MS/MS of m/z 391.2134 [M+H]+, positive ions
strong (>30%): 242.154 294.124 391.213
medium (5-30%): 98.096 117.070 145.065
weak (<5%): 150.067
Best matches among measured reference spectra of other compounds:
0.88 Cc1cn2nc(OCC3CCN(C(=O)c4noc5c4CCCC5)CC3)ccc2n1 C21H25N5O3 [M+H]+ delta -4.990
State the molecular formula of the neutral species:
C23H26N4O2
Putative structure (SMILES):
Cc1cn2nc(OCC3CCN(C(=O)C4(c5ccccc5)CC4)CC3)ccc2n1
Instrument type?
Orbitrap ID-X
Which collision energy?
NCE 20
